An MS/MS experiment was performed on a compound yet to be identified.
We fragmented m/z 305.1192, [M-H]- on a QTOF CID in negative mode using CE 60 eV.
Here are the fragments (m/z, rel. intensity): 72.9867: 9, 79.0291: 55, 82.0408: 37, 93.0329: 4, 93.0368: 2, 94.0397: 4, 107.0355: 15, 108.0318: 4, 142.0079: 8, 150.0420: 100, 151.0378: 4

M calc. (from [M-H]-): 305.1192 + 1.0073 = 306.1265 Da
Elemental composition C13H18N6OS (+0.6 ppm, RDBE 8), picked from 40 formulas within 10 ppm.
Consistent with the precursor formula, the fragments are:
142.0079 C4H4N3OS-, loss of C9H13N3
107.0355 C4H3N4-, loss of C9H14N2OS
94.0397 C4H4N3-, loss of C9H13N3OS
82.0408 C3H4N3-, loss of C10H13N3OS
Here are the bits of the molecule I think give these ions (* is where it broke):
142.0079 *Cc1nnc(NC(*)=O)s1
82.0408 *c1n[nH]nc1C
Note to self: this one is C1CCCCC1Cc1nnc(NC(=O)c2n[nH]nc2C)s1, C13H18N6OS.
